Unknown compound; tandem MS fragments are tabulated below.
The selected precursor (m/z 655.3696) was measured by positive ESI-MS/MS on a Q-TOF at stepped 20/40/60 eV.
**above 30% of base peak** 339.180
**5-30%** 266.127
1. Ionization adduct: [2M+Na]+
2. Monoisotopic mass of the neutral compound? 316.1899
3. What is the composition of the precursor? C34H48N8NaO4+
4. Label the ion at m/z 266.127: C14H17N3NaO+
5. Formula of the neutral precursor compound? C17H24N4O2
6. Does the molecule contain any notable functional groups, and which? amide, alcohol, tertiary amine, pyridine, piperidine, imidazole
7. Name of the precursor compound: 2-[3-hydroxy-1-({8-methylimidazo[1,2-a]pyridin-2-yl}methyl)piperidin-3-yl]-N-methylacetamide
8. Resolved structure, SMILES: CNC(=O)CC1(O)CCCN(Cc2cn3cccc(C)c3n2)C1
